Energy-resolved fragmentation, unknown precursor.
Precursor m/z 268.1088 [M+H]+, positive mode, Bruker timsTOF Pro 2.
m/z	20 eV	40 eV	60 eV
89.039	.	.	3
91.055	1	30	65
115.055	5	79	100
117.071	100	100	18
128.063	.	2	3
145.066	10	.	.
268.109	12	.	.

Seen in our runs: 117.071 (C9H9+) tops the low-energy scan, 115.055 (C9H7+) tops the high-energy scan.
Which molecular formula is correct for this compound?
C15H13N3O2
Structure, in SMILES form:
c1(Cc2noc(C3(c4ccccc4)CC3)n2)ccon1
So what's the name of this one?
3-[(1,2-oxazol-3-yl)methyl]-5-(1-phenylcyclopropyl)-1,2,4-oxadiazole
